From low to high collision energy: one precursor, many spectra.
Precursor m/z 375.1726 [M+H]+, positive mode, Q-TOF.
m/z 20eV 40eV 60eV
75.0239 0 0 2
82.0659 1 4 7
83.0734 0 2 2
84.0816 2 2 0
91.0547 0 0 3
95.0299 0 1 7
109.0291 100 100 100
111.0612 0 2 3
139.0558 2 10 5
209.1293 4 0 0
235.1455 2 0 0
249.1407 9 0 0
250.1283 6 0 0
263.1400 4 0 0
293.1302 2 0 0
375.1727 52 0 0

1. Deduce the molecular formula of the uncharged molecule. C20H23FN2O4
2. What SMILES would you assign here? O=C(NC1CCN(C(=O)C(C)Oc2cccc(F)c2)CC1)c1ccoc1C
3. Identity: N-{1-[2-(3-fluorophenoxy)propanoyl]piperidin-4-yl}-2-methylfuran-3-carboxamide
